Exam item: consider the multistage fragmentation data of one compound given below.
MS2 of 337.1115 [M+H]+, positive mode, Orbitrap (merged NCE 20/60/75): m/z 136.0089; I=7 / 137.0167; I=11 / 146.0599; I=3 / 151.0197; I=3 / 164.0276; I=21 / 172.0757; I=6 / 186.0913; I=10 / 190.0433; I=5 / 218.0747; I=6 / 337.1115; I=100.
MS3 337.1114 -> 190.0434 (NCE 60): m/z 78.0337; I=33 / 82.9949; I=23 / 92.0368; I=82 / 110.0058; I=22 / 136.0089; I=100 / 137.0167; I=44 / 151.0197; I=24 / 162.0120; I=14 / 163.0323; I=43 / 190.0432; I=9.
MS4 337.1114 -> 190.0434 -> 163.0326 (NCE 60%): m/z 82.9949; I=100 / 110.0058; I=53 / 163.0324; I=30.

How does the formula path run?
C18H17N4OS+ -(C9H9NO)-> C9H8N3S+ -(CHN)-> C8H7N2S+
Formula: C18H16N4OS
Smiles: c1ccc2oc(C3CCCN(c4nc5cnccc5s4)C3)nc2c1
